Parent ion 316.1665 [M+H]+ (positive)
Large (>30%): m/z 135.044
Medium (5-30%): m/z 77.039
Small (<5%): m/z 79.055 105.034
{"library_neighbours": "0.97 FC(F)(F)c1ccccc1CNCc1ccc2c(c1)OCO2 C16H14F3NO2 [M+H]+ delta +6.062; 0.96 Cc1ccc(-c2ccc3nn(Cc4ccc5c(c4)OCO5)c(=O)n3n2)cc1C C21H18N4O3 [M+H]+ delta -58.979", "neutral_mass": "315.1583", "formula": "C17H21N3O3", "diagnostic_ions": "135.044 = methylenedioxybenzyl or methoxybenzoyl; 77.039 = phenyl", "smiles": "O1COc2ccc(CN(CC)C(=O)Cn3nc(C)cc3C)cc21", "instrument": "Bruker timsTOF Pro 2", "collision_energy": "40 eV", "ccs": "173.8"}
